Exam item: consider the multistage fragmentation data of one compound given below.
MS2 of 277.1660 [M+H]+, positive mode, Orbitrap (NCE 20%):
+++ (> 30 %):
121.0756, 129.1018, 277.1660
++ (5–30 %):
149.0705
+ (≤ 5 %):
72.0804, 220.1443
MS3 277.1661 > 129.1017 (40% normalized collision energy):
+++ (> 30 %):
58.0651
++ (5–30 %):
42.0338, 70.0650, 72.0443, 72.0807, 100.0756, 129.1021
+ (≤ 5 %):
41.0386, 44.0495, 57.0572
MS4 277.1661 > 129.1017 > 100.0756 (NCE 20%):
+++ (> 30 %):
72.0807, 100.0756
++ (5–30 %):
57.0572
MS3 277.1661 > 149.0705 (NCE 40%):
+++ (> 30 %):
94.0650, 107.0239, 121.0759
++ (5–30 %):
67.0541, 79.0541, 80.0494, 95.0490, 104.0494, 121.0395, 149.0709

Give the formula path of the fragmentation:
C14H21N4O2+ -(C8H8N2O)-> C6H13N2O+ -(CH3N)-> C5H10NO+
C14H21N4O2+ -(C6H12N2O)-> C8H9N2O+
FORMULA	C14H20N4O2
SMILES	CC1CN(C(=O)C2CCCc3[nH]ncc32)CC(=O)N1C
